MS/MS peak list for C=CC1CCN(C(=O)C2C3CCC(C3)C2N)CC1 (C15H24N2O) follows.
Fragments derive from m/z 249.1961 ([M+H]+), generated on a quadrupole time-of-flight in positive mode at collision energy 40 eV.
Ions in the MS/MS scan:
m/z 67.0550 intensité 132
m/z 70.0659 intensité 69
m/z 72.0449 intensité 455
m/z 77.0388 intensité 53
m/z 81.0702 intensité 32
m/z 83.0858 intensité 47
m/z 91.0545 intensité 58
m/z 93.0702 intensité 119
m/z 94.0657 intensité 101
m/z 95.0861 intensité 271
m/z 96.0816 intensité 64
m/z 110.0605 intensité 27
m/z 110.0971 intensité 113
m/z 112.1125 intensité 1000
m/z 121.0654 intensité 45
m/z 138.0922 intensité 250
m/z 166.1228 intensité 87
m/z 232.1700 intensité 48
